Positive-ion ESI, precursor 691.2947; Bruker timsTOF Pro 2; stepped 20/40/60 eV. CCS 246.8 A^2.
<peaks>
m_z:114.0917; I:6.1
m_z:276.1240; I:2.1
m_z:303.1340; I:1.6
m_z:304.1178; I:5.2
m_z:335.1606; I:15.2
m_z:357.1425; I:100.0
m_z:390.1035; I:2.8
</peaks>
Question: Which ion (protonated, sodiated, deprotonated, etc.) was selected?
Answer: [2M+Na]+
Question: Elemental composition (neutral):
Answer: C17H22N2O5
Question: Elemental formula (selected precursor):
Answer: C34H44N4NaO10+
Question: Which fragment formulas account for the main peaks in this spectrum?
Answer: 357.1425 C17H22N2NaO5+; 304.1178 C16H18NO5+; 114.0917 C6H12NO+
Question: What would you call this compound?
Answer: 1-[2-(1,3-dioxaindan-5-yl)acetyl]-2-(methoxymethyl)-N-methylpyrrolidine-2-carboxamide
Question: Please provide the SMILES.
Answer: CNC(=O)C1(COC)CCCN1C(=O)Cc1ccc2c(c1)OCO2
